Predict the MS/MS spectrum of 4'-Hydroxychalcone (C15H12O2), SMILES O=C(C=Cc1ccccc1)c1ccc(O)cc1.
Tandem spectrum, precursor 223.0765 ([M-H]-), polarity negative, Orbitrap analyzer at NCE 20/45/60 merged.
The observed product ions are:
223.076 100
121.029 3
117.034 7
108.021 2
93.034 12
92.026 10
41.003 19
